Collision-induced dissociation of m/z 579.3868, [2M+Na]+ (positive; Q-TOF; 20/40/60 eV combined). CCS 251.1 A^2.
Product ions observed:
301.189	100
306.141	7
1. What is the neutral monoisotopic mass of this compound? 278.1994
2. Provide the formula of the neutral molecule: C16H26N2O2
3. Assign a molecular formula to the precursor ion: C32H52N4NaO4+
4. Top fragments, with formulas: 301.189 C16H26N2NaO2+
